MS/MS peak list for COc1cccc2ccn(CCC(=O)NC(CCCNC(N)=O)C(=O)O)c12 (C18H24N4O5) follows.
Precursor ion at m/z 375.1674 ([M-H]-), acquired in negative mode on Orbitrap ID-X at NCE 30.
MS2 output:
41.9980 [3] = CNO-
131.0365 [3]
131.0820 [32] = C5H11N2O2-
141.1027 [8] = C7H13N2O-
146.0605 [54] = C9H8NO-
174.0878 [11] = C6H12N3O3-
185.0925 [100] = C8H13N2O3-
211.0720 [2] = C9H11N2O4-
228.0985 [3] = C9H14N3O4-
332.1617 [13] = C17H22N3O4-
